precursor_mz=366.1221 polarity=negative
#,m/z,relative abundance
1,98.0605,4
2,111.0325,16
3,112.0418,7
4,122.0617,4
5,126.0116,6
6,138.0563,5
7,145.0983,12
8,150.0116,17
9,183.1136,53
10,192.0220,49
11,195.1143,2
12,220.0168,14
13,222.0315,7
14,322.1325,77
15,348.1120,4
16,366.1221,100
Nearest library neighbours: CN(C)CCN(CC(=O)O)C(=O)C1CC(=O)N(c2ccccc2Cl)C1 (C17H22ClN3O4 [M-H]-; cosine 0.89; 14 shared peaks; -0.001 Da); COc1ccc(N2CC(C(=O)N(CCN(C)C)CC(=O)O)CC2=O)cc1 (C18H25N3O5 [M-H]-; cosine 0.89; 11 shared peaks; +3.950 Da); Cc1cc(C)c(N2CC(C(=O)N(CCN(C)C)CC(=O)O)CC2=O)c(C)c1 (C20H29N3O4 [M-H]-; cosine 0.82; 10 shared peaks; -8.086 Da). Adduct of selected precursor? [M-H]-. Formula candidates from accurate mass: C13H26ClF3NO3P (+0.8 ppm), C17H22ClN3O4 (-1.4 ppm), C18H20ClF2N3O (+8.4 ppm); 86 CHNOPSFCl formulas within 10 ppm. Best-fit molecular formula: C17H22ClN3O4. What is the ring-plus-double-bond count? 8. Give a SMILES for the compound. CN(C)CCN(CC(=O)O)C(=O)C1CC(=O)N(c2ccc(Cl)cc2)C1. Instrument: Bruker timsTOF Pro 2. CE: 20/40/60 eV combined. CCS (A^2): 193.5.
